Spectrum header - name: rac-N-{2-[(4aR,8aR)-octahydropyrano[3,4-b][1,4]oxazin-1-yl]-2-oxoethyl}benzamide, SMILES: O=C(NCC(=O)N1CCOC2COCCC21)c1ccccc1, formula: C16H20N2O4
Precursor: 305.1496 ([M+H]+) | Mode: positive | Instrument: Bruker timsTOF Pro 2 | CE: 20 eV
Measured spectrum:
[105.0343, 25] [C7H5O+]
[134.0609, 17] [C8H8NO+]
[144.1027, 100] [C7H14NO2+]
[162.0558, 37] [C9H8NO2+]
[287.1398, 3] [C16H19N2O3+]
[305.1509, 4] [C16H21N2O4+]
CCS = 174.2
